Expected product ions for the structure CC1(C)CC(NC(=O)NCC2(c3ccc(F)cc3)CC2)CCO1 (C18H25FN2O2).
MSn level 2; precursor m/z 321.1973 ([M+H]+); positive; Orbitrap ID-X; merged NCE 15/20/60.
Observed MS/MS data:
mz_array = np.array([55.0541,56.0493,67.0540,69.0697,74.0600,95.0855,109.0446,113.0962,130.1227,166.1028,209.1087,321.1974])
intensity_array = np.array([11,23,10,22,30,40,19,9,23,39,100,14])
ann = ["C4H7+","C3H6N+","C5H7+","C5H9+","C3H8NO+","C7H11+","C7H6F+","C7H13O+","C7H16NO+","C10H13FN+","C11H14FN2O+","C18H26FN2O2+"]
